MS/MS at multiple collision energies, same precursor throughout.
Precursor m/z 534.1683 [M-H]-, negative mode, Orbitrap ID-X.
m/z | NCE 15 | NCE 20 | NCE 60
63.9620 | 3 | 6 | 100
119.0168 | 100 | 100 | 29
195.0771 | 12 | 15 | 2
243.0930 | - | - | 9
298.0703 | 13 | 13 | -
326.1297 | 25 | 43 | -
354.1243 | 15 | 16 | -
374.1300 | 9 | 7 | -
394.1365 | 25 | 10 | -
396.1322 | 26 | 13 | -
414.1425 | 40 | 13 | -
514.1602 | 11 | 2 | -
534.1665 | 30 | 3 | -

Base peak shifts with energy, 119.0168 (C4H7O2S-) first, then 63.9620 (O2S-) at the top of the ramp.
- What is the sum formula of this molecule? C23H29F4N3O5S
- Top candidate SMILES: CCC(NC(=O)C(CS(=O)(=O)CC1CC1)NC(c1ccc(F)cc1)C(F)(F)F)C(=O)C(=O)NC1CC1
